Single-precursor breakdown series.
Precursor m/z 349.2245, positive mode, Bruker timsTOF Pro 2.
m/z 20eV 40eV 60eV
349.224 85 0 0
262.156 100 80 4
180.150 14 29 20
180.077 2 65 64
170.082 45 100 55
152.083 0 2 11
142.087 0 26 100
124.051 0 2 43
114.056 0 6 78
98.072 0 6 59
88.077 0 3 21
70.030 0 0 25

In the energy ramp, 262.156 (C14H20N3O2+) starts as the base peak and 142.087 (C7H12NO2+) ends as it.
Q: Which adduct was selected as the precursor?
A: [M+H]+
Q: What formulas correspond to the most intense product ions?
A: 262.156 C14H20N3O2+; 180.150 C10H18N3+; 180.077 C8H10N3O2+; 170.082 C8H12NO3+; 152.083 C7H10N3O+; 142.087 C7H12NO2+; 124.051 C5H6N3O+; 114.056 C5H8NO2+
Q: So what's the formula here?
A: C18H28N4O3
Q: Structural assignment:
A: Cn1nc(C2CCCCC2)cc1NC(=O)CCC(=O)N1CCOCC1
